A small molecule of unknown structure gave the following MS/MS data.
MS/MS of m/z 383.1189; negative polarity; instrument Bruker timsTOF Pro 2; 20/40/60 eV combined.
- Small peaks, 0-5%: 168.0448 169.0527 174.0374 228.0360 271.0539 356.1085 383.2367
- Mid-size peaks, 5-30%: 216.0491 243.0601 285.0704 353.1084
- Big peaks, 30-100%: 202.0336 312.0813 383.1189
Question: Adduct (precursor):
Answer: [M-H]-
Question: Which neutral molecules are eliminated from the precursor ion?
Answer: CH2O (formaldehyde) to 353.1084
Question: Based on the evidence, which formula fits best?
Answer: C19H20N4O3S
Question: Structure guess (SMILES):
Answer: CC(=O)N1CC(NC(=O)c2cc(-c3cc(C)sc3C)nc3onc(C)c23)C1
